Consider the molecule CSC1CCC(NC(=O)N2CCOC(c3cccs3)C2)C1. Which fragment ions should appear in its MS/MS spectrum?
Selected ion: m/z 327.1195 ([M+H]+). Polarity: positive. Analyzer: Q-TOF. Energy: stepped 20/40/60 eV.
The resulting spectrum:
strong (>30%): 170.064
medium (5-30%): 67.054 72.045 97.011 99.027 111.027 115.058 125.030 134.006 172.061 213.070 327.120
weak (<5%): 150.038 158.064 168.049 279.116
CCS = 174.1
